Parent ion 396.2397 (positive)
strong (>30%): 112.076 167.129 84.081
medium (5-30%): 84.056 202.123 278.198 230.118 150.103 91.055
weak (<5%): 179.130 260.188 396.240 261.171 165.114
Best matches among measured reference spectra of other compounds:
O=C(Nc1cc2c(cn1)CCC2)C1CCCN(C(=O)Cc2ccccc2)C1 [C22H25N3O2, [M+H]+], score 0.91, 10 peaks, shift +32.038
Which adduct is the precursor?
[M+H]+
Top-ranked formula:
C22H29N5O2
Major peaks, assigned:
167.129 C8H15N4+; 112.076 C6H10NO+; 84.081 C5H10N+
Proposed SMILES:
Cc1nc(C2CCCCN2C(=O)C2CCCN(C(=O)Cc3ccccc3)C2)n[nH]1
MS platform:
Bruker timsTOF Pro 2
CE:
40 eV
Collision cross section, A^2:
189.4
